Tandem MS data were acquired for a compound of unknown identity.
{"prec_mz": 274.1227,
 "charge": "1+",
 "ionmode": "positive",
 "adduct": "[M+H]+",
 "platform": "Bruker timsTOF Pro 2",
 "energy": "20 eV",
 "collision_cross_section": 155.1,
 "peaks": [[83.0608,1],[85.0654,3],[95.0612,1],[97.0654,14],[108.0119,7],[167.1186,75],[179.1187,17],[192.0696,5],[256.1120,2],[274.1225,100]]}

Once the [M+H]+ adduct is accounted for, M = 274.1227 - 1.0073 = 273.1154 Da.
Mass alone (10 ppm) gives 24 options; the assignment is C11H19N3O3S, error +2.6 ppm, RDBE 4.
Fragment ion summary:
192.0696 C7H14NO3S+, loss of C4H6N2
179.1187 C10H15N2O+, loss of CH5NO2S
167.1186 C9H15N2O+, loss of C2H5NO2S
108.0119 C2H6NO2S+, loss of C9H14N2O
97.0654 C6H9O+, loss of C5H11N3O2S
85.0654 C5H9O+, loss of C6H11N3O2S
Final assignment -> N-{[(2R,3S)-2-(1-methyl-1H-pyrazol-5-yl)oxan-3-yl]methyl}methanesulfonamide, C11H19N3O3S, Cn1nccc1C1OCCCC1CNS(C)(=O)=O
A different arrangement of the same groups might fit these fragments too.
